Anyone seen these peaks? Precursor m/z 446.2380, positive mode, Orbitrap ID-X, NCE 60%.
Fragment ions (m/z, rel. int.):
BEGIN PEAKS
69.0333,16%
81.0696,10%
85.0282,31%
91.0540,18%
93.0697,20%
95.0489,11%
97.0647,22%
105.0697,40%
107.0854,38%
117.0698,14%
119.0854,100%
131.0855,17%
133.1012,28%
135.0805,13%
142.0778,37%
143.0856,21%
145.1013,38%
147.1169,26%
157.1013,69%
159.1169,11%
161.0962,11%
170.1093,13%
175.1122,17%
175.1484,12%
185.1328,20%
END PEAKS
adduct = [M+NH4]+
formula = C21H32O9
smiles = C=CC1(C)CC(O)C2C(C)C(=O)OC2C1C(C)=COC1OC(CO)C(O)C(O)C1O
